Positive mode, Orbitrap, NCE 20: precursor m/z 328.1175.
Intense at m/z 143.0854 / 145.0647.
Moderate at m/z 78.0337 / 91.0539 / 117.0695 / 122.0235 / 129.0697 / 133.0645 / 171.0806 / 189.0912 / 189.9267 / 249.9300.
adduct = [M+H]+
formula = C18H17NO5
smiles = O=C1OC(COc2ccccc2[N+](=O)[O-])CC1Cc1ccccc1
name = 3BDO
